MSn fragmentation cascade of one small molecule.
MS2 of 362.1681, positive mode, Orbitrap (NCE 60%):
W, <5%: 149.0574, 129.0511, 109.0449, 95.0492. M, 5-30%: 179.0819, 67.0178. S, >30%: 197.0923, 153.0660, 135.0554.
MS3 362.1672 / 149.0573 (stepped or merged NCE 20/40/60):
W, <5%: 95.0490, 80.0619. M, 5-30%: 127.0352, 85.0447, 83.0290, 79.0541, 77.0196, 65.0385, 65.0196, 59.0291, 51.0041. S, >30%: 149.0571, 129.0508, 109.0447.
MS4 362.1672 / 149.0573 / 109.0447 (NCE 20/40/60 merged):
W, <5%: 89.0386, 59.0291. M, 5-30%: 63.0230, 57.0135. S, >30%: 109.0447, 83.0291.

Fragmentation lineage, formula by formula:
C16H23F3N3O3+, minus C9H15N3O3 gives C7H8F3+, minus F2H2 gives C7H6F+
1. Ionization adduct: [M+H]+
2. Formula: C16H22F3N3O3
3. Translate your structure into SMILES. CC1Cc2c(C(=O)NC3CCC(O)(C(F)(F)F)CC3)n[nH]c2C(C)O1
